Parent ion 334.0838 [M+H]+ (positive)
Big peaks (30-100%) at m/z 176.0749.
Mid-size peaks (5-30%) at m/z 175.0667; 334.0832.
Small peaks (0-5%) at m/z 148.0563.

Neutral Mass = 333.0759
Candidate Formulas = C13H14F3N3O2S (+1.9 ppm), C10H12F5N3O4 (+5.2 ppm), C15H15N3O4S (-5.4 ppm); 81 CHNOPSFCl formulas within 10 ppm
Formula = C13H14F3N3O2S
Groups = sulfonamide, benzene ring, pyrazole, aryl fluoride
Smiles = c1c(S(=O)(=O)N(C)CC(F)F)ccc(-n2cc(C)cn2)c1F
Name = N-(2,2-difluoroethyl)-3-fluoro-N-methyl-4-(4-methyl-1H-pyrazol-1-yl)benzene-1-sulfonamide
Instrument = Bruker timsTOF Pro 2
Collision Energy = 40 eV
Ccs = 173.4
